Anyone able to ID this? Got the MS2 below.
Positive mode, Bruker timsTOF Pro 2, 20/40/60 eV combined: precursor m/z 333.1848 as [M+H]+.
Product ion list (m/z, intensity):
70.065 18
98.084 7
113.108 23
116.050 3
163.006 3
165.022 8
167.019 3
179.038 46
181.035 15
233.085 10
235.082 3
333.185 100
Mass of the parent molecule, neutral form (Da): 332.1768. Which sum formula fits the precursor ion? C18H26ClN4+. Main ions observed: 179.038 C9H8ClN2+, 113.108 C6H13N2+, 70.065 C4H8N+. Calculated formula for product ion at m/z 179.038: C9H8ClN2+. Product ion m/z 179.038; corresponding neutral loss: C9H18N2. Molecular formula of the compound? C18H25ClN4. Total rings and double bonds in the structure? 8. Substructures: tertiary amine; aniline nitrogen; nitrile; benzene ring; piperidine; piperazine; aryl chloride. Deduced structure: CN1CCN(CC2CCCN(c3c(Cl)cccc3C#N)C2)CC1.
